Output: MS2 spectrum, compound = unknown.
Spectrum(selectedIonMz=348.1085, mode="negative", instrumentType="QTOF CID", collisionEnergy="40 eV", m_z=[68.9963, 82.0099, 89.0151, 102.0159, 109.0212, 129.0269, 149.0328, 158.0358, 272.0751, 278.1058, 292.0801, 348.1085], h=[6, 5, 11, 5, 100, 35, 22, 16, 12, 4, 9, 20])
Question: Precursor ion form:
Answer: [M-H]-
Question: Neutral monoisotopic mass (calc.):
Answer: 349.1150
Question: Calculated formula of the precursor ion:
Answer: C16H13F3N5O-
Question: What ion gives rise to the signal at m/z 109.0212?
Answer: C5H2FN2-
Question: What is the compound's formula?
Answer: C16H14F3N5O
Question: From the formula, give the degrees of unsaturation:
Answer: 11
Question: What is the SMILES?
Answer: O=C(Nc1nc2ccccc2n1C1CC1)c1ccn(CC(F)(F)F)n1
Question: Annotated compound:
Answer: N-(1-cyclopropyl-1H-1,3-benzodiazol-2-yl)-1-(2,2,2-trifluoroethyl)-1H-pyrazole-3-carboxamide
